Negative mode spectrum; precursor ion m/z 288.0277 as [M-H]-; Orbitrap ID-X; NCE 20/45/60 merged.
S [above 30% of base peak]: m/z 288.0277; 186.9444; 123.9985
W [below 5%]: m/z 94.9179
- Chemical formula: C11H16NO2PS2
- Propose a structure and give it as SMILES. COc1ccc(P(=S)(S)N2CCOCC2)cc1
